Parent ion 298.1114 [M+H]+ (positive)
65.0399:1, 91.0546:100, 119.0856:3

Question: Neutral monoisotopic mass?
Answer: 297.1035
Question: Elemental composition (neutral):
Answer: C14H19NO4S
Question: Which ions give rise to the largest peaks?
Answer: 119.0856 C9H11+; 91.0546 C7H7+
Question: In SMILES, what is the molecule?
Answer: CC(CS(=O)(=O)N1CC(C)(C(=O)O)C1)c1ccccc1
Question: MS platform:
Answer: Bruker timsTOF Pro 2
Question: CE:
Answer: 40 eV
Question: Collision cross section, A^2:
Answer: 158.2
